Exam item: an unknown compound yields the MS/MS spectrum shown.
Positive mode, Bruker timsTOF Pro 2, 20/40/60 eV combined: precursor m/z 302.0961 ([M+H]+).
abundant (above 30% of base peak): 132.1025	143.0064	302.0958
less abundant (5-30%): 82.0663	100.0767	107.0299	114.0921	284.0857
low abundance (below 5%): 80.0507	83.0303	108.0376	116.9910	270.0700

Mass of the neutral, [M+H]+ basis: 302.0961 - 1.0073 = 301.0888 Da
Formula: C14H17ClFNO3, +2.4 ppm, RDBE 6 (one of 44 candidates at 10 ppm).
Interpretation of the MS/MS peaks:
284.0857 C14H16ClFNO2+, loss of water (H2O)
270.0700 C13H14ClFNO2+, loss of methanol (CH4O)
143.0064 C7H5ClF+, loss of C7H13NO3
132.1025 C6H14NO2+, loss of C8H4ClFO
114.0921 C6H12NO+, loss of C8H6ClFO2
108.0376 C7H5F+, loss of C7H13ClNO3
107.0299 C7H4F+, loss of C7H14ClNO3
100.0767 C5H10NO+, loss of C9H8ClFO2
82.0663 C5H8N+, loss of C9H10ClFO3
The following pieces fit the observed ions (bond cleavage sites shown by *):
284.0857 *CC1CC(OC)CN1C(=O)Cc1ccc(F)cc1Cl
143.0064 *Cc1ccc(F)cc1Cl
132.1025 *N1CC(OC)CC1CO
114.0921 *CC1CC(OC)CN1*
The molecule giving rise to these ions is c1c(F)ccc(CC(=O)N2CC(OC)CC2CO)c1Cl (C14H17ClFNO3).
